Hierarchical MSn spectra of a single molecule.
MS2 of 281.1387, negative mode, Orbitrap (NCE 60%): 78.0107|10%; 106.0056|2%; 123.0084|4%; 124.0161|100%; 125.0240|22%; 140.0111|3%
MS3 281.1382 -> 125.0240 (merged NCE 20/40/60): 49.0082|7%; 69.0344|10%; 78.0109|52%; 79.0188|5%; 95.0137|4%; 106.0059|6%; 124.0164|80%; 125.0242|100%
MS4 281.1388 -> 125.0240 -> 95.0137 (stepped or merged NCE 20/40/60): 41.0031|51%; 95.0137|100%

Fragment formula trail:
C15H21O5- -(C9H16O2)-> C6H5O3- -(CH2O)-> C5H3O2-
Question: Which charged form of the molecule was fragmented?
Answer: [M-H]-
Question: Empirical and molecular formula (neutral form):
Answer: C15H22O5
Question: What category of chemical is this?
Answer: Benzoic acids and derivatives
Question: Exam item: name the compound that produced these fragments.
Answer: Octyl gallate
Question: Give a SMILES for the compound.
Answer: CCCCCCCCOC(=O)c1cc(O)c(O)c(O)c1
